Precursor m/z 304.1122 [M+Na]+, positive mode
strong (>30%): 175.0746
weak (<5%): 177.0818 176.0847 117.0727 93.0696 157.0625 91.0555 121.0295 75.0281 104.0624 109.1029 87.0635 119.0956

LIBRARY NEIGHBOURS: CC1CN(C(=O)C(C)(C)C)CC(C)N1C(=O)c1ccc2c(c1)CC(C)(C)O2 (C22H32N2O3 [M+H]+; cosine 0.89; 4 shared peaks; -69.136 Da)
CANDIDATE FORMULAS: C10H23N3O2S2 (-0.7 ppm), C15H17F2NO2 (+0.9 ppm), C8H17F2N7S (-1.6 ppm), C9H20ClN5O3 (-8.8 ppm); 19 CHNOPSFCl formulas within 10 ppm
FORMULA: C15H17F2NO2
PRECURSOR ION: C15H17F2NNaO2+
FRAGMENTS: 175.0746 C11H11O2+
SMILES: CC1(C)Cc2cc(C(=O)NC3CC3C(F)F)ccc2O1
INSTRUMENT: Bruker timsTOF Pro 2
COLLISION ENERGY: 40 eV
CCS: 180.6
